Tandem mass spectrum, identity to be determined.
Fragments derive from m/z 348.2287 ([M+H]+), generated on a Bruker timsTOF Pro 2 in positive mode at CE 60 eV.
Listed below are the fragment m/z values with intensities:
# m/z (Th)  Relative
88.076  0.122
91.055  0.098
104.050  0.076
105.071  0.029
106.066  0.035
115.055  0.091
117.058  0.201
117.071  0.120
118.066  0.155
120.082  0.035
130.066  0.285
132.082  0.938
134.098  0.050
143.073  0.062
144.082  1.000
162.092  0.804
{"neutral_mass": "347.2209", "precursor_ion": "C19H30N3O3+", "fragments": "162.092 C10H12NO+, 144.082 C10H10N+, 132.082 C9H10N+, 130.066 C9H8N+, 117.058 C8H7N+", "diagnostic_ions": "91.055 = benzyl/tropylium", "formula": "C19H29N3O3", "rdbe": "7", "groups": "amide; alcohol; tertiary amine; aniline nitrogen; benzene ring; morpholine", "smiles": "N1(C(C)(C)CNC(=O)CN2CC(O)Cc3ccccc32)CCOCC1"}
